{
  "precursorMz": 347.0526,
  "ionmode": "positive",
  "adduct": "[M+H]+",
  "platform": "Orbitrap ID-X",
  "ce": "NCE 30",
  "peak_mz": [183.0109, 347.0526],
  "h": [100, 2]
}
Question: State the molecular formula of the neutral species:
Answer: C16H14N2O3S2
Question: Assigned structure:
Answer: Cc1nc2cc(NC(=O)c3ccccc3S(C)(=O)=O)ccc2s1
